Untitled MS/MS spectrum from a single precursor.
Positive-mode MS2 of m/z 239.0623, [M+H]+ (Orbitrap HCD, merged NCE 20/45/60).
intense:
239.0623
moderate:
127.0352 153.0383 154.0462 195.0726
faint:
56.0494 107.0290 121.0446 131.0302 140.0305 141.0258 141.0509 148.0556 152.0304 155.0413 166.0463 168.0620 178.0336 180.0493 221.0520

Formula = C11H8F2N2O2
Smiles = Cc1c(C(=O)O)cnn1-c1ccc(F)cc1F
